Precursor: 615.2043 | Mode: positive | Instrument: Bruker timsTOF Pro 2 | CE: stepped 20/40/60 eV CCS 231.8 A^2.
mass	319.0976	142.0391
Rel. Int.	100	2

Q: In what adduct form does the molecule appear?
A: [2M+Na]+
Q: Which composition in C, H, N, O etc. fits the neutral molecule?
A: C16H13FN4O
Q: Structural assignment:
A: c1cn2ccnc(C(=O)NC3CC3c3ccc(F)cc3)c2n1
